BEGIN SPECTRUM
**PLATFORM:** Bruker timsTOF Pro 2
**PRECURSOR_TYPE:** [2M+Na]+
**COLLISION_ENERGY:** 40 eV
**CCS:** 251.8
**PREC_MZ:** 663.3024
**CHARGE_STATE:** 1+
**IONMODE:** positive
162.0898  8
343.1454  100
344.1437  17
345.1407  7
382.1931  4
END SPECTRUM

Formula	C17H24N2O2S
Smiles	O=C(CSCc1noc2c1CCCC2)NC(C1CC1)C1CC1
